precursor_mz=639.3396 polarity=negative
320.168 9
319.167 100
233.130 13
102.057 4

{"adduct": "[2M-H]-", "formula": "C17H24N2O4", "fragments": "319.167 C17H23N2O4-, 233.130 C13H17N2O2-, 102.057 C4H8NO2-", "rdbe": "7", "groups": "carboxylic acid, amide, benzene ring", "smiles": "O=C(NCC(C)C(=O)O)C(NC(=O)c1cccc(C)c1)C(C)C", "name": "2-methyl-3-{3-methyl-2-[(3-methylphenyl)formamido]butanamido}propanoic acid", "instrument": "Bruker timsTOF Pro 2", "collision_energy": "40 eV", "ccs": "248.2"}
